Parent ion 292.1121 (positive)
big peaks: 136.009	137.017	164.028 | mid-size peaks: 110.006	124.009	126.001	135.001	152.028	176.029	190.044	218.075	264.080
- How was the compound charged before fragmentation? [M+H]+
- Neutral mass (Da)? 291.1041
- Formula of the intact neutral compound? C14H17N3O2S
- Top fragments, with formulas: 164.028 C7H6N3S+; 137.017 C6H5N2S+; 136.009 C6H4N2S+
- Which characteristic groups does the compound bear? ester; piperidine; thiophene; pyrimidine
- What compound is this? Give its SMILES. CCOC(=O)C1CCCN(c2ncnc3sccc23)C1
- Give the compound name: ethyl 1-{thieno[2,3-d]pyrimidin-4-yl}piperidine-3-carboxylate
- Instrument: Bruker timsTOF Pro 2
- Which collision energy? 60 eV
- Collision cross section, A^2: 163.2
